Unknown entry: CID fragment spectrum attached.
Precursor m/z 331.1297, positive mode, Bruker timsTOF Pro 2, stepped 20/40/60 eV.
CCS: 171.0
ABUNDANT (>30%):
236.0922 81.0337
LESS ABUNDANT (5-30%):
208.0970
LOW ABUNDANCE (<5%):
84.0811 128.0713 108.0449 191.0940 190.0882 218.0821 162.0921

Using [M+H]+, the arithmetic 331.1297 - 1.0073 gives 330.1224 Da for M.
Elemental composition C17H18N2O5 (+2.6 ppm, RDBE 10), picked from 63 formulas within 10 ppm.
Major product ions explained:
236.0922 C12H14NO4+, loss of C5H5NO
208.0970 C11H14NO3+, loss of C6H5NO2
81.0337 C5H5O+, loss of C12H14N2O4
Fragmentation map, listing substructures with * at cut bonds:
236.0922 *Cc1ccc(C(=O)N2CCCC(C(=O)O)C2)o1
208.0970 *C(=O)C1CCCN(C(=O)c2ccc(*)o2)C1
81.0337 *Cc1ccc(*)o1
The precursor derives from 1-{5-[(2-oxo-1,2-dihydropyridin-1-yl)methyl]furan-2-carbonyl}piperidine-3-carboxylic acid (C17H18N2O5), SMILES O=C(O)C1CCCN(C(=O)c2ccc(Cn3ccccc3=O)o2)C1.
